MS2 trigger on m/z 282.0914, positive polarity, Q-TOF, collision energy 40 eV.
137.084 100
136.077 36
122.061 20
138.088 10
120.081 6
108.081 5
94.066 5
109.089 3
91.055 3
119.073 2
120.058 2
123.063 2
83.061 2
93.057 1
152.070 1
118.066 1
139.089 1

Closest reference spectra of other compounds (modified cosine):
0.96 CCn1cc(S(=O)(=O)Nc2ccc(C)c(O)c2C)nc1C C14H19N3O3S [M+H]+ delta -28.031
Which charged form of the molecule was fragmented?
[M+H]+
Formula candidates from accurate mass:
C9H16FN3O4S (-1.5 ppm), C12H15N3O3S (+2.5 ppm), C17H12FNO2 (-3.9 ppm), C13H16NO4P (+8.6 ppm); 32 CHNOPSFCl formulas within 10 ppm
What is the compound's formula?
C12H15N3O3S
Product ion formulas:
137.084 C8H11NO+; 136.077 C8H10NO+; 122.061 C7H8NO+; 120.081 C8H10N+; 108.081 C7H10N+
Groups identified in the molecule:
phenol, aniline nitrogen, sulfonamide, benzene ring, imidazole
What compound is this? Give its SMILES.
Cc1ccc(NS(=O)(=O)c2cn(C)cn2)c(C)c1O
